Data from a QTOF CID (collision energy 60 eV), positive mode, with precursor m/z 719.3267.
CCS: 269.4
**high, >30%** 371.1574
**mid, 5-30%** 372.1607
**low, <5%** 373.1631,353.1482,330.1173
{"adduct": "[2M+Na]+", "neutral_mass": "348.1685", "formula": "C18H24N2O5"}
